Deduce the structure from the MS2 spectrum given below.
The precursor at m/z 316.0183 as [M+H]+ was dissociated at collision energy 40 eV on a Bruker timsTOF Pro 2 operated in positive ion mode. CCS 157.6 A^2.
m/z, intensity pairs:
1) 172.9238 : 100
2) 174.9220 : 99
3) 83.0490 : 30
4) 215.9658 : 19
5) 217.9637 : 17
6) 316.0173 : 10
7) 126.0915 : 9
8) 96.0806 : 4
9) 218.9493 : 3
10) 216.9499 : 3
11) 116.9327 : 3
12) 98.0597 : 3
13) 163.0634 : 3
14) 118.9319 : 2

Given [M+H]+, one obtains M = 316.0183 - 1.0073 = 315.0110 Da.
Allowing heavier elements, C12H14BrNO4 fits at +1.3 ppm (RDBE 6).
So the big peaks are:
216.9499 C7H6BrO3+, loss of C5H9NO
215.9658 C7H7BrNO2+, loss of C5H8O2
172.9238 C5H2BrO2+, loss of C7H13NO2
126.0915 C7H12NO+, loss of C5H3BrO3
96.0806 C6H10N+, loss of C6H5BrO4
83.0490 C5H7O+, loss of C7H8BrNO3
Proposed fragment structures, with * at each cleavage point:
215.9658 *CCN(*)C(=O)c1cc(Br)co1
172.9238 *C(=O)c1cc(Br)co1
83.0490 *CC1(*)CCOC1
With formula C12H14BrNO4, the structure that explains the spectrum is O=C(c1cc(Br)co1)N1CCOCC12CCOC2.
